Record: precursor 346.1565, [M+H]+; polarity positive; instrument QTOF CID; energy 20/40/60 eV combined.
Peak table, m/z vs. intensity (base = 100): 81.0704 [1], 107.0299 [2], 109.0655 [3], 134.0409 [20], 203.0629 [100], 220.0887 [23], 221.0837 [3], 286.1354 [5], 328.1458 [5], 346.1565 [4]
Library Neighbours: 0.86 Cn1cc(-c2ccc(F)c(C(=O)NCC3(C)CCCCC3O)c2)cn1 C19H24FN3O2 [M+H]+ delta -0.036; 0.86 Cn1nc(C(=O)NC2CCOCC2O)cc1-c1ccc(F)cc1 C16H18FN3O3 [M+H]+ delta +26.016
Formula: C18H20FN3O3
Fragments: 328.1458 C18H19FN3O2+; 286.1354 C16H17FN3O+; 220.0887 C11H11FN3O+; 203.0629 C11H8FN2O+
Groups: carboxylic acid, amide, benzene ring, pyrazole, aryl fluoride
Smiles: Cn1nc(C(=O)NC2(CC(=O)O)CCCC2)cc1-c1ccc(F)cc1
